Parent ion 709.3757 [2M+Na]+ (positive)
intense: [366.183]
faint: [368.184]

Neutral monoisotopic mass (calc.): 343.1930
Elemental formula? C16H29N3O3S
Which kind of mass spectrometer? Bruker timsTOF Pro 2
CE: 20 eV
Collision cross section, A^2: 262.8
